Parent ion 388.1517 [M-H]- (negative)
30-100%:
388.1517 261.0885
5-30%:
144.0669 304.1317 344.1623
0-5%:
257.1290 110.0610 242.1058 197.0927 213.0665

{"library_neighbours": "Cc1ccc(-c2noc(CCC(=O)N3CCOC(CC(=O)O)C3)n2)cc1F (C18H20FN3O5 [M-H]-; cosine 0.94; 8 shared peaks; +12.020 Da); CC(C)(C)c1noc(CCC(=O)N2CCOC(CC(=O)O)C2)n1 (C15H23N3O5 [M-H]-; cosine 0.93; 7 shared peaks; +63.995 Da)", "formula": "C19H23N3O6", "fragments": "344.1623 C18H22N3O4-; 304.1317 C15H18N3O4-; 144.0669 C6H10NO3-", "neutral_losses": "CO2 (carbon dioxide) to 344.1623", "groups": "carboxylic acid, amide, benzene ring, morpholine", "smiles": "CCOc1ccc(-c2noc(CCC(=O)N3CCOC(CC(=O)O)C3)n2)cc1", "instrument": "Bruker timsTOF Pro 2", "collision_energy": "20 eV", "ccs": "196.0"}
